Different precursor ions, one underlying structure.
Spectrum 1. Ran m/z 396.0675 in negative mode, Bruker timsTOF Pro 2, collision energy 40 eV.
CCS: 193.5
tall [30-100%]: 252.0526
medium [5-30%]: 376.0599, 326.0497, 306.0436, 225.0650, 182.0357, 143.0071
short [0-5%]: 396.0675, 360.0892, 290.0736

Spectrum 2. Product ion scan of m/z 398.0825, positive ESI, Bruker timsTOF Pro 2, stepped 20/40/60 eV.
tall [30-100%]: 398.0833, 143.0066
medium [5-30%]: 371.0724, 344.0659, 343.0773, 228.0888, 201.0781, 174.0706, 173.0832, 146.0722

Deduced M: 397.0748 from 396.0675 as [M-H]-; 397.0752 from 398.0825 as [M+H]+.
{"formula": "C19H13ClFN5O2", "fragments": "from the [M+H]+ precursor, 143.0066 C7H5ClF+", "smiles": "O=C(Cc1c(F)cccc1Cl)Nc1ccc(-n2ncc3c(=O)[nH]cnc32)cc1"}
